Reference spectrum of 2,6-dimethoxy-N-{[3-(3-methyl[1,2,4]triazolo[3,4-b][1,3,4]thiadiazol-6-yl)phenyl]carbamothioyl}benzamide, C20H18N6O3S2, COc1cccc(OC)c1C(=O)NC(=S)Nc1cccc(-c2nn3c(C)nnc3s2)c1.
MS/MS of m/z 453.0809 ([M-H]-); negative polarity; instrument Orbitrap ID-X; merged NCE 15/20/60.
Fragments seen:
<p m="41.9979" h="69"/> CNO-; <p m="57.9750" h="17"/> CNS-; <p m="113.0044" h="8"/>; <p m="114.0121" h="24"/>; <p m="159.0010" h="6"/>; <p m="180.0651" h="100"/>; <p m="230.0486" h="2"/>; <p m="272.0051" h="10"/>; <p m="394.0955" h="4"/>; <p m="421.0522" h="6"/> C19H13N6O2S2-; <p m="453.0786" h="5"/> C20H17N6O3S2-
